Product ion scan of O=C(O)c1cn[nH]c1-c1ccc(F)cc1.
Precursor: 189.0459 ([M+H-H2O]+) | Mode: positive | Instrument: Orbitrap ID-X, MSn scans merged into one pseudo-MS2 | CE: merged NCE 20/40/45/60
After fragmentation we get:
57.0135 15
75.0228 17
83.0291 15
107.0292 34
113.0399 11
123.0354 11
133.0448 16
134.0399 58
144.0106 9
162.0348 47
172.0057 19
189.0461 100
